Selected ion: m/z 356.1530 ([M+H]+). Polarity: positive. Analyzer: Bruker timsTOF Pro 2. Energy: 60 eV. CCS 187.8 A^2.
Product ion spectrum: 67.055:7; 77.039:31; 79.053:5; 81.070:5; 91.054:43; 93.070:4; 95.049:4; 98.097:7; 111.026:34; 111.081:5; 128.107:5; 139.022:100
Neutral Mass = 355.1453
Formula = C17H25NO5S
Precursor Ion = C17H26NO5S+
Fragments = 139.022 C7H7OS+; 128.107 C7H14NO+; 111.026 C6H7S+; 98.097 C6H12N+; 91.054 C7H7+; 81.070 C6H9+; 77.039 C6H5+; 67.055 C5H7+
Smiles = Cc1ccc(S(=O)(=O)CCC(=O)NCC2(CO)CCOCC2)cc1
Name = N-{[4-(hydroxymethyl)oxan-4-yl]methyl}-3-(4-methylbenzenesulfonyl)propanamide
